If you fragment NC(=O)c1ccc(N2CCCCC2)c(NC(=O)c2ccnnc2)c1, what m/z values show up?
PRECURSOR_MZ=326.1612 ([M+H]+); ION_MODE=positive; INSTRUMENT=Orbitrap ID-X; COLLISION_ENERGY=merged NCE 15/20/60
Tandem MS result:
strong (>30%): 109.040 [C5H5N2O+] 218.129 [C12H16N3O+] 309.135 [C17H17N4O2+] 326.161 [C17H20N5O2+]
medium (5-30%): 54.034 [C3H4N+] 81.044 [C4H5N2+] 82.028 100.039 130.065 162.066 [C8H8N3O+] 173.107 [C11H13N2+] 175.123 [C11H15N2+] 190.061 [C9H8N3O2+] 201.102 [C12H13N2O+] 216.113 [C12H14N3O+] 244.108 [C13H14N3O2+]
